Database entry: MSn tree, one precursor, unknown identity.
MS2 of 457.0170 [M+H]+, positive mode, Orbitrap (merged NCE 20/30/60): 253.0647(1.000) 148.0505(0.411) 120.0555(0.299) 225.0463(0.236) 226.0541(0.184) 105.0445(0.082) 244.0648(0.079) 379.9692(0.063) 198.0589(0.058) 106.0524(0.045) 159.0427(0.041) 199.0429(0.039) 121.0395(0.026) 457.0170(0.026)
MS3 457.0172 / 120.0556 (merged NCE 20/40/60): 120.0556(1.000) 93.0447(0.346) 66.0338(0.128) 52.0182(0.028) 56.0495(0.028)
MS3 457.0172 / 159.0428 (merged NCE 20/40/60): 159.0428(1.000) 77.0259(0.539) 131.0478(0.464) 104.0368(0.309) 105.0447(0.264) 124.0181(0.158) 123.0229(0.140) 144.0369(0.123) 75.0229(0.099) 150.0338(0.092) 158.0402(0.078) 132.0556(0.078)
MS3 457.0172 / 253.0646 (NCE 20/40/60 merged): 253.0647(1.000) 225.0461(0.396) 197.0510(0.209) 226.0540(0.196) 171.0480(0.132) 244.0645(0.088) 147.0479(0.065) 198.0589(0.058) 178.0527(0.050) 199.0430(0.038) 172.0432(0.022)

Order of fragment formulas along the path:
C16H15FIN4O3+, minus C8H10FINO2 gives C8H5N3O+
C16H15FIN4O3+, minus C2H7INO2 gives C14H8FN3O+
1. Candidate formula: C16H14FIN4O3
2. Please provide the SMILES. c1(Nc2ccc(I)cc2F)c(C(=O)NOCCO)ccc2cncn12
